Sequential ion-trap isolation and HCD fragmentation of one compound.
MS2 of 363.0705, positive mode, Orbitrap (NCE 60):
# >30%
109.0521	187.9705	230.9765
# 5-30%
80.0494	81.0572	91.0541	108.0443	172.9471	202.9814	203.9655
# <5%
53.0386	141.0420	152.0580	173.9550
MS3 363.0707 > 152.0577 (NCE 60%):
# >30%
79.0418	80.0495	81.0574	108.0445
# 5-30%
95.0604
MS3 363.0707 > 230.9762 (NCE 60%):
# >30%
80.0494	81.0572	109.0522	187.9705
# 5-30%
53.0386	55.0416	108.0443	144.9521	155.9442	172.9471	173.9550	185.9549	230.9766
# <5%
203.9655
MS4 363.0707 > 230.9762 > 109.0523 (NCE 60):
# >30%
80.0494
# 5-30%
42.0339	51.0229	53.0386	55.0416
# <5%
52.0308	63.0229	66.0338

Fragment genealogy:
C17H20BrN2O2+ -(C10H12Br)-> C7H8N2O2+
C17H20BrN2O2+ -(C10H12)-> C7H8BrN2O2+ -(CHBrNO)-> C6H7NO+
Question: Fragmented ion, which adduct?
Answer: [M+H]+
Question: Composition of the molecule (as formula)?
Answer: C17H19BrN2O2
Question: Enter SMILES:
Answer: CCC(C)(NC(=O)c1cc(=O)n(C)cc1Br)c1ccccc1
